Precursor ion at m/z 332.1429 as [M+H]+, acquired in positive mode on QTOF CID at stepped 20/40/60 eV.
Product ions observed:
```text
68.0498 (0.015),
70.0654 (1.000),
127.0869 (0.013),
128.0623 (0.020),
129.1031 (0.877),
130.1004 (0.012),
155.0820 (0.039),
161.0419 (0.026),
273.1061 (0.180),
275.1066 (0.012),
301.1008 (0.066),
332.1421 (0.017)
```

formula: C17H21N3O2S
smiles: CNC(=O)C1CCCN1C(=O)NCCc1csc2ccccc12
